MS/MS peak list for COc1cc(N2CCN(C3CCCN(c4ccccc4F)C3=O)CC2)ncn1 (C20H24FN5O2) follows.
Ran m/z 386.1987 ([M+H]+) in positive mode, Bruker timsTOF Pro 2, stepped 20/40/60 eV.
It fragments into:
```text
* 109.077 -> 8;
* 111.056 -> 29;
* 122.040 -> 8;
* 124.054 -> 2;
* 137.071 -> 14;
* 152.082 -> 52;
* 162.072 -> 2;
* 164.087 -> 64;
* 178.098 -> 33;
* 179.095 -> 8;
* 205.114 -> 3;
* 235.125 -> 4;
* 247.156 -> 6;
* 386.199 -> 100
```
CCS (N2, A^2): 270.7
